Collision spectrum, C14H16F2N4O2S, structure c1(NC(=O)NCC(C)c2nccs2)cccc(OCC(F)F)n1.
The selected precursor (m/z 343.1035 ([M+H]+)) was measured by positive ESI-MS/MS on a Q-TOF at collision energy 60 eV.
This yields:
LOW [below 5%]: 110.048 [C5H6N2O+], 110.040 [C6H5FN+], 93.045 [C5H5N2+], 116.034 | MID [5-30%]: 108.032 [C5H4N2O+], 137.035 [C6H5N2O2+], 136.027 [C6H4N2O2+], 158.042 [C7H6F2NO+], 201.048, 93.021, 126.037 [C6H8NS+], 181.041 [C8H6FN2O2+], 99.014 [C4H5NS+], 98.006 [C4H4NS+], 80.037 [C4H4N2+], 66.034 | HIGH [above 30% of base peak]: 119.024 [C6H3N2O+], 91.029 [C5H3N2+], 114.038 [C5H8NS+], 94.029 [C5H4NO+]
CCS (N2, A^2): 170.2
